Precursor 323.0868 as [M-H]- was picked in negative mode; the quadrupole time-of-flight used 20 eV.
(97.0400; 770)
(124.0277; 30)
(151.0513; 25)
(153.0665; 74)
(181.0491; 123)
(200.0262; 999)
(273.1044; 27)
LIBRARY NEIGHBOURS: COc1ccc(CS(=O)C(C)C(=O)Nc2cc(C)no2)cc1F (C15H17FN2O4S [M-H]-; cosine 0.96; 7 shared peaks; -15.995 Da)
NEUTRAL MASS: 324.0944
CANDIDATE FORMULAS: C26H12 (+0.5 ppm), C15H17FN2O3S (-1.0 ppm), C9H18FN6O2PS (+2.2 ppm), C8H17FN8OS2 (-3.1 ppm), C9H15F2N6O3P (+9.1 ppm); 74 CHNOPSFCl formulas within 10 ppm
FORMULA: C15H17FN2O3S
SMILES: Cc1cc(NC(=O)C(C)S(=O)Cc2ccc(C)c(F)c2)on1
NAME: 2-[(3-fluoro-4-methylphenyl)methanesulfinyl]-N-(3-methyl-1,2-oxazol-5-yl)propanamide
